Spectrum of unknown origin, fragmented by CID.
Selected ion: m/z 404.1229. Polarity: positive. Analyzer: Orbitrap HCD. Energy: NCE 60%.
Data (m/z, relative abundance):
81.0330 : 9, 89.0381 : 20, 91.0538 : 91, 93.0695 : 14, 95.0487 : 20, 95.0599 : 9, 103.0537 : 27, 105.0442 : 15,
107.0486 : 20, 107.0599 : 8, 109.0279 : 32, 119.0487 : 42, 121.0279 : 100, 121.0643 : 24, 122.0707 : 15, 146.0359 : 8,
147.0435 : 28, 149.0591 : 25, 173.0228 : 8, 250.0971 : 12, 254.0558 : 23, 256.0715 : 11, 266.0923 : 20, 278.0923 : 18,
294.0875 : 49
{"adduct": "[M+H]+", "neutral_mass": "403.1168", "precursor_ion": "C22H18N3O5+", "fragments": "294.0875 C16H12N3O3+, 149.0591 C9H9O2+, 147.0435 C9H7O2+, 121.0279 C7H5O2+, 119.0487 C8H7O+, 109.0279 C6H5O2+, 103.0537 C8H7+, 91.0538 C7H7+", "formula": "C22H17N3O5", "rdbe": "16", "groups": "amide; benzene ring; pyrazole", "smiles": "O=C(Nc1cnn(CC2COc3ccccc3O2)c1)c1cc(=O)c2ccccc2o1"}
